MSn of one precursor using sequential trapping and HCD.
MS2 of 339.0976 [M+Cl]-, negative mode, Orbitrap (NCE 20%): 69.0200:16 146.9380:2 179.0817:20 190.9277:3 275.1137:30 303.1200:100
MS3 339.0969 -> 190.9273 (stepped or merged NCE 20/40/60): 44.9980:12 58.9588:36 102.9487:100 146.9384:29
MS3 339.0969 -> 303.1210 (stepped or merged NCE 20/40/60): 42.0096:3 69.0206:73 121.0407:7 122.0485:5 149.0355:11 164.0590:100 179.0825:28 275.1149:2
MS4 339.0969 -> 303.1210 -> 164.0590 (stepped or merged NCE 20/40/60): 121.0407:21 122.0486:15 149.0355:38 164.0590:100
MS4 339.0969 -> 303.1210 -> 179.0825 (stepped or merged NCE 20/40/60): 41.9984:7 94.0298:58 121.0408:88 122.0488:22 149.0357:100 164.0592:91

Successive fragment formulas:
C13H16ClN6O3- -(ClH)-> C13H15N6O3- -(C5H7N4O)-> C8H8N2O2-
C13H16ClN6O3- -(ClH)-> C13H15N6O3- -(C4H4N4O)-> C9H11N2O2-
1. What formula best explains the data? C13H16N6O3
2. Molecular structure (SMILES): COc1ccc(NC(C)=O)cc1NC(=O)CCn1cnnn1
